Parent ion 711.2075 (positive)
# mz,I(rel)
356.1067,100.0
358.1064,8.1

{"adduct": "[2M+H]+", "formula": "C18H17N3O3S", "instrument": "Bruker timsTOF Pro 2", "collision_energy": "20 eV", "ccs": "247.5"}
